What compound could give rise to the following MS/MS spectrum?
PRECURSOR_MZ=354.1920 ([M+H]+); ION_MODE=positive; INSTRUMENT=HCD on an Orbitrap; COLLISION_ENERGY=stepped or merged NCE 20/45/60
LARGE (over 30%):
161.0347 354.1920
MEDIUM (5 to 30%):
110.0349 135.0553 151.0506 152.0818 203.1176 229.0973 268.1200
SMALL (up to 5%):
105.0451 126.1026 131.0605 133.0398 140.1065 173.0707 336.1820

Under [M+H]+, neutral M equals 354.1920 - 1.0073 = 353.1847 Da.
Within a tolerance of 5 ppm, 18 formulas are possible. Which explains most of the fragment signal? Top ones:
C19H23N5O2 -1.3 ppm, 100%
C11H25ClFN9O -2.1 ppm, 79%
C16H24FN5O3 -4.5 ppm, 83%
The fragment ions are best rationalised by C19H23N5O2 (delta -1.3 ppm, RDBE 11).
Fragment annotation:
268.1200 C14H14N5O+, loss of C5H10O
229.0973 C13H13N2O2+, loss of C6H11N3
161.0347 C8H5N2O2+, loss of C11H19N3
152.0818 C7H10N3O+, loss of C12H14N2O
135.0553 C7H7N2O+, loss of C12H17N3O
Cleaved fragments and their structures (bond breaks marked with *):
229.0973 *C(=O)c1ccc2c(c1)[nH]c(=O)n2C1CCCC1
161.0347 *C(=O)c1ccc2c(c1)[nH]c(=O)n2*
152.0818 *C(=O)Nc1cc(C(C)C)[nH]n1
135.0553 *c1ccc2c(c1)[nH]c(=O)n2*
Best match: CC(C)c1cc(NC(=O)c2ccc3c(c2)[nH]c(=O)n3C2CCCC2)n[nH]1 [C19H23N5O2]
